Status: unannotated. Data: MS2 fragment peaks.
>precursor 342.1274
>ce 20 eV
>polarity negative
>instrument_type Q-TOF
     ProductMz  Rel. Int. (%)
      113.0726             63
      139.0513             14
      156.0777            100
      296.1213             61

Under [M+HCOO]-, neutral M equals 342.1274 - 44.9982 = 297.1292 Da.
Formula: C14H17F2N3O2, +1.1 ppm, RDBE 7 (one of 24 candidates at 10 ppm).
The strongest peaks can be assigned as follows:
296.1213 C14H16F2N3O2-, loss of formic acid from the adduct (CH2O2)
156.0777 C6H10N3O2-, loss of C9H8F2O2
139.0513 C6H7N2O2-, loss of C9H11F2NO2
113.0726 C5H9N2O-, loss of C10H9F2NO3
Likely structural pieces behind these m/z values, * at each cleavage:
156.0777 *NC(=O)NCC(=O)NC1CC1
139.0513 *C(=O)NCC(=O)NC1CC1
113.0726 *NCC(=O)NC1CC1
The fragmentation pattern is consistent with O=C(CNC(=O)NCCc1cccc(F)c1F)NC1CC1, formula C14H17F2N3O2.
